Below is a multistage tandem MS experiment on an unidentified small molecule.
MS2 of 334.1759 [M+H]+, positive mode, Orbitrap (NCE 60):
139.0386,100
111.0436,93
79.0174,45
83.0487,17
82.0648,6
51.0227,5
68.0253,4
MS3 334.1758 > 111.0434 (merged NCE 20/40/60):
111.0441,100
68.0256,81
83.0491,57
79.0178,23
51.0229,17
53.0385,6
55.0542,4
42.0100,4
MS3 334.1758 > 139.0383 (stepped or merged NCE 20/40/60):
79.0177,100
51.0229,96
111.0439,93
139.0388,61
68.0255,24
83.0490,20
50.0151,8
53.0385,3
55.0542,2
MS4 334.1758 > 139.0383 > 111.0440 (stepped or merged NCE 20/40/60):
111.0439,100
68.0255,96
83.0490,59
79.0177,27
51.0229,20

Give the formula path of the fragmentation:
C17H24N3O4+ -(C11H17N3O2)-> C6H7O2+
C17H24N3O4+ -(C10H17N3O)-> C7H7O3+ -(CO)-> C6H7O2+
Deduce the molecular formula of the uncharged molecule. C17H23N3O4. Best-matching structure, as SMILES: COC(=O)c1ccc(CN2CCC(c3nnc(C(C)C)o3)CC2)o1.
